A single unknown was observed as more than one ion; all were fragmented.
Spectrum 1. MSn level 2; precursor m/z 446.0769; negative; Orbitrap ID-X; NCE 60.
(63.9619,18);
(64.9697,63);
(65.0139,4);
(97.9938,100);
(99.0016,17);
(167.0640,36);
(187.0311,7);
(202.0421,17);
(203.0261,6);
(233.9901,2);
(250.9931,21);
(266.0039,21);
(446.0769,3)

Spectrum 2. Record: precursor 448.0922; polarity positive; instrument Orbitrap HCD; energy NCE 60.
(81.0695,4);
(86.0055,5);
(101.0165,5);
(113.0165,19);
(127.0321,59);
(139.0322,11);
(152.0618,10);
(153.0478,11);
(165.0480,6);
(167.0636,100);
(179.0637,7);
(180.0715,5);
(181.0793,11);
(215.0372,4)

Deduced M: 447.0842 from 446.0769 as [M-H]-; 447.0849 from 448.0922 as [M+H]+.
Question: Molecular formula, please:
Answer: C21H22ClN3O2S2
Question: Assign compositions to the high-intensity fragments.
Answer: from the [M-H]- precursor, 266.0039 C12H9ClNO2S-; 250.9931 C12H8ClO2S-; 97.9938 C3H2N2S-; 64.9697 HO2S-; 63.9619 O2S-
Question: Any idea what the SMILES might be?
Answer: O=S(=O)(NCC1CCCN(c2nccs2)C1)c1cccc(-c2ccc(Cl)cc2)c1
